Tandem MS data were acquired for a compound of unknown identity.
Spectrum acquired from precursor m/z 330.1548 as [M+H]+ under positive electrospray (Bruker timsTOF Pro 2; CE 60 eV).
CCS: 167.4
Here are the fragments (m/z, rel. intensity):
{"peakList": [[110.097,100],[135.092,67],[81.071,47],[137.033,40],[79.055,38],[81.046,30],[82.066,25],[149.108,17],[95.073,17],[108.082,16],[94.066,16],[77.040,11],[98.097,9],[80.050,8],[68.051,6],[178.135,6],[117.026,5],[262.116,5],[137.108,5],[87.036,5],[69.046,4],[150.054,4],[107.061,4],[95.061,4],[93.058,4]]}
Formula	C14H18F3N5O
Groups	tertiary amine; piperidine; pyrazole; trifluoromethyl
Smiles	FC(F)(F)Cc1noc(CN2CCC(Cn3cccn3)CC2)n1
